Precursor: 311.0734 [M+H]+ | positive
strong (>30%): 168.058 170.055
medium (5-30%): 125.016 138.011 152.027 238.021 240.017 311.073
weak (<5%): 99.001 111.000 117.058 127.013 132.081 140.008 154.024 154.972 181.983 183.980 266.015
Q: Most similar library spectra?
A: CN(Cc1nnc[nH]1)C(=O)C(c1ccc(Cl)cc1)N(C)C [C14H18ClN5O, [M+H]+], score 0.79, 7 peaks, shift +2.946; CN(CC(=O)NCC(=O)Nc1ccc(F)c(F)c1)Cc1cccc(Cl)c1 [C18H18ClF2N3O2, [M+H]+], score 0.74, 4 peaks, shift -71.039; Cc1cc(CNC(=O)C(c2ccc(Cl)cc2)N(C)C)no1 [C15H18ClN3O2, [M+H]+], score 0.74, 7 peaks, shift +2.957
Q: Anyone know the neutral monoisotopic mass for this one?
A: 310.0655
Q: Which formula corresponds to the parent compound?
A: C13H15ClN4OS
Q: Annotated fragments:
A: 238.021 C10H9ClN3S+; 168.058 C9H11ClN+; 138.011 C7H5ClN+
Q: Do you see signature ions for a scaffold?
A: 125.016 = chlorobenzyl
Q: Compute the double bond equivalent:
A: 8
Q: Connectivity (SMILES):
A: Cc1nnc(NC(=O)C(c2ccc(Cl)cc2)N(C)C)s1
Q: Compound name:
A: 2-(4-chlorophenyl)-2-(dimethylamino)-N-(5-methyl-1,3,4-thiadiazol-2-yl)acetamide
Q: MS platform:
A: Bruker timsTOF Pro 2
Q: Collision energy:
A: 20/40/60 eV combined
Q: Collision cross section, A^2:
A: 171.4
